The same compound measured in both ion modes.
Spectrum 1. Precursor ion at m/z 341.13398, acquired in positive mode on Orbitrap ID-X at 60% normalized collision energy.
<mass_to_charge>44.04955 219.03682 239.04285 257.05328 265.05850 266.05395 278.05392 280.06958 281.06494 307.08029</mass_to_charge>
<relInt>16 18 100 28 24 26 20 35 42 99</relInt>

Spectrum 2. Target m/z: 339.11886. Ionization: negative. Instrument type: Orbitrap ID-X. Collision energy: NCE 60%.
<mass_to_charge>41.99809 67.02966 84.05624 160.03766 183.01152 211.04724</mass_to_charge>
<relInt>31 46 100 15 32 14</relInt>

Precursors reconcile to 340.1267 from 341.13398 as [M+H]+, 340.1261 from 339.11886 as [M-H]-.
Formula	C14H15F3N6O
Fragments	from the [M-H]- precursor, 160.03766 C7H5F3N-, 41.99809 CNO-
Name	Syk Inhibitor II
Smiles	c1cc(Nc2nc(NCCN)ncc2C(N)=O)cc(C(F)(F)F)c1
